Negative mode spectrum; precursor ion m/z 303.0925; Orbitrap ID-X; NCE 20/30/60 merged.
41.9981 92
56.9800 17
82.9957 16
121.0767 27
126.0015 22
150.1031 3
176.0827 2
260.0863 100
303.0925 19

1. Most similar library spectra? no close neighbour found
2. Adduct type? [M-H]-
3. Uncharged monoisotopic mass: 304.0994
4. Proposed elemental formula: C14H16N4O2S
5. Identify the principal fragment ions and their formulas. 260.0863 C13H14N3OS-, 126.0015 C5H4NOS-, 121.0767 C7H9N2-, 82.9957 C4H3S-, 41.9981 CNO-
6. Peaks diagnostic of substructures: 41.9981 = cyanate
7. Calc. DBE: 9
8. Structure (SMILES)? C(N)(=O)c1ccc(C(=O)N2CCC(c3ncc[nH]3)CC2)s1
9. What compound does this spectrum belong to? 5-[4-(1H-imidazol-2-yl)piperidine-1-carbonyl]thiophene-2-carboxamide
